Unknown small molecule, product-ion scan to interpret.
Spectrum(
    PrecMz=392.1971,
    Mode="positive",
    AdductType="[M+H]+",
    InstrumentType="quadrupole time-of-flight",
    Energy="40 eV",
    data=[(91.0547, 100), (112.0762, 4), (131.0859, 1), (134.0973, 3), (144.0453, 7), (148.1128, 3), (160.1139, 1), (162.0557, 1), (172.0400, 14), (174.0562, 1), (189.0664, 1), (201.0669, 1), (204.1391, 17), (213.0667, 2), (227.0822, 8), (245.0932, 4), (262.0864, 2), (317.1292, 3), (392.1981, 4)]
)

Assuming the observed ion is [M+H]+, M is 392.1971 - 1.0073 = 391.1898 Da.
My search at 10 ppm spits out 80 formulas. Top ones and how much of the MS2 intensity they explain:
C23H25N3O3 +0.6 ppm, 99%
C16H25N9OS -1.2 ppm, 97%
C18H26ClN7O +2.8 ppm, 99%
C16H22FN9O2 +4.5 ppm, 98%
Parsimony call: C23H25N3O3 (+0.6 ppm, RDBE 13) beats C18H26ClN7O, which covers the fragments equally but needs more heteroatom kinds.
Product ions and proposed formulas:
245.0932 C13H13N2O3+, loss of C10H13N
227.0822 C13H11N2O2+, loss of C10H15NO
204.1391 C13H18NO+, loss of C10H8N2O2
172.0400 C10H6NO2+, loss of C13H20N2O
144.0453 C9H6NO+, loss of C14H20N2O2
134.0973 C9H12N+, loss of C14H14N2O3
112.0762 C6H10NO+, loss of C17H16N2O2
91.0547 C7H7+, loss of C16H19N3O3; benzyl/tropylium
Structural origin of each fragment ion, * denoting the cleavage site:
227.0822 *CC(*)CNC(=O)c1cc2ccccc2c(=O)[nH]1
204.1391 *CC1CN(Cc2ccccc2)CCCO1
172.0400 *C(=O)c1cc2ccccc2c(=O)[nH]1
144.0453 *c1cc2ccccc2c(=O)[nH]1
The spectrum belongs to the C23H25N3O3 compound O=C(NCC1CN(Cc2ccccc2)CCCO1)c1cc2ccccc2c(=O)[nH]1.
